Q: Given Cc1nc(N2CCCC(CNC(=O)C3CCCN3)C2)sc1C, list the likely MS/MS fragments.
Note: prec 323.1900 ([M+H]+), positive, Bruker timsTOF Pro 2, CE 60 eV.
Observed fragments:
70.0658	23	C4H8N+
87.0270	13
114.0381	24	C5H8NS+
141.0492	25	C6H9N2S+
155.0652	100	C7H11N2S+
167.0647	10	C8H11N2S+
181.0806	18	C9H13N2S+
209.1109	9	C11H17N2S+
